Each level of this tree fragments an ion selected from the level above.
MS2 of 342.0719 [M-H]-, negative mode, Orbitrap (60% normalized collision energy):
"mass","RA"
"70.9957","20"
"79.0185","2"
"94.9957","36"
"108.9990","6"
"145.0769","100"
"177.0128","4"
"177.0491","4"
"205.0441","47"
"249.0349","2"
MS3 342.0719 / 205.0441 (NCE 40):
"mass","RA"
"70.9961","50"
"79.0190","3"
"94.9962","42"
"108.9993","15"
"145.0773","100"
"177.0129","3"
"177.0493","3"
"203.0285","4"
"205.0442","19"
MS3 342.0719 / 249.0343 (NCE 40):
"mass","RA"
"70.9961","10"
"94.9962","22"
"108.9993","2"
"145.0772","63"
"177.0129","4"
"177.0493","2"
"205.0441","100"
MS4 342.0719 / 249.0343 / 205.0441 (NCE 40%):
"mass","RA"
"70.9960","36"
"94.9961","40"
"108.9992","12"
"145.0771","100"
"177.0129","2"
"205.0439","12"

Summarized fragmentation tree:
C17H13FN3O2S-, minus C7H4FNO gives C10H9N2OS-
Proposed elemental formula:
C17H14FN3O2S
Molecular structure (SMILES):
Cc1c(C(=O)Nc2ccc(F)cc2)sc2nc3n(c(=O)c12)CCC3
